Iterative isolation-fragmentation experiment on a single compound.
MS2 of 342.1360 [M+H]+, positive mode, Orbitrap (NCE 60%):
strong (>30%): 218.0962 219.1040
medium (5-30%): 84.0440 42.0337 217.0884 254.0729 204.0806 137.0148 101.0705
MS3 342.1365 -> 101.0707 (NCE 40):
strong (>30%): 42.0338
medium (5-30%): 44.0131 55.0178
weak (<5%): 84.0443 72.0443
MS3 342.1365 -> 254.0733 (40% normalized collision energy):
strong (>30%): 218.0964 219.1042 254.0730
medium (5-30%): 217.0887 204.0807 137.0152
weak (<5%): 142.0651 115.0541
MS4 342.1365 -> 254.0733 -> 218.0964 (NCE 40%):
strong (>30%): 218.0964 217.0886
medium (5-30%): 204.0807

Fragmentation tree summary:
C19H21ClN3O+ -(C15H12ClN)-> C4H9N2O+
C19H21ClN3O+ -(C3H8N2O)-> C16H13ClN+ -(ClH)-> C16H12N+
What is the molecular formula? C19H20ClN3O
Any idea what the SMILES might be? NC(=O)CCNCC(c1ccccc1Cl)c1c[nH]c2ccccc12
